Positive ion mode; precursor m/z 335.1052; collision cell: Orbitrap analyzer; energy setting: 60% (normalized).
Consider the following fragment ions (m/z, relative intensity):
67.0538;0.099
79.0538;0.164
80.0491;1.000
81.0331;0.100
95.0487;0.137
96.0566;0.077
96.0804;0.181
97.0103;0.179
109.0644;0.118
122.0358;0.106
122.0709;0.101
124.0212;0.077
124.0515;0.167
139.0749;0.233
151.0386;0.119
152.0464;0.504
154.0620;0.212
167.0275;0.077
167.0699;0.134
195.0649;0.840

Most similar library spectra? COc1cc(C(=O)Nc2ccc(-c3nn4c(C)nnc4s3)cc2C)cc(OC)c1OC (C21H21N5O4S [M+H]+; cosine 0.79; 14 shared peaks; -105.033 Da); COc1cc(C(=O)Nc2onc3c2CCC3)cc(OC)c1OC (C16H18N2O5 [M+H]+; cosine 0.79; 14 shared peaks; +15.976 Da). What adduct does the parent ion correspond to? [M+H]+. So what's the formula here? C16H18N2O4S. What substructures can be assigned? amide, methoxy, benzene ring, thiophene. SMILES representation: c1(C=NNC(=O)c2cc(OC)c(OC)c(OC)c2)ccsc1C.
